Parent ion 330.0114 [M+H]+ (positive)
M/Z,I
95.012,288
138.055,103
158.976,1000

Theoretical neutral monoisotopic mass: 329.0044. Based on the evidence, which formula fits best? C14H13Cl2NO2S. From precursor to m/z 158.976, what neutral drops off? C7H9NO2S. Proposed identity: N-{2-[(2,6-dichlorobenzyl)sulfanyl]ethyl}-2-furamide. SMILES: O=C(NCCSCc1c(Cl)cccc1Cl)c1ccco1. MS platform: Orbitrap ID-X. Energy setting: NCE 60.
